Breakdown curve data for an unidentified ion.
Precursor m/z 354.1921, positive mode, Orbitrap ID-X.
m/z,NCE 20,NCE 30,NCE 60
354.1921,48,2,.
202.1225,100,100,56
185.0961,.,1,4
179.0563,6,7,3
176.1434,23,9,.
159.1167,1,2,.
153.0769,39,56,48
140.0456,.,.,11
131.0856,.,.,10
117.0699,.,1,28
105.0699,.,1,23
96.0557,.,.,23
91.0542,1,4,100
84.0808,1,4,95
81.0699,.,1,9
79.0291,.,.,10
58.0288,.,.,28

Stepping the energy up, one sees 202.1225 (C13H16NO+) lose its lead to 91.0542 (C7H7+).
Question: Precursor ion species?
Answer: [M+H]+
Question: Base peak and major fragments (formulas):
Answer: 202.1225 C13H16NO+; 176.1434 C12H18N+; 153.0769 C6H9N4O+; 131.0856 C10H11+; 117.0699 C9H9+; 105.0699 C8H9+; 96.0557 C4H6N3+; 91.0542 C7H7+
Question: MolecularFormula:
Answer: C19H23N5O2
Question: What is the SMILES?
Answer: N(C)C(=O)c1ccc(NC(=O)N2CCCC2(C)Cc2ccccc2)nn1
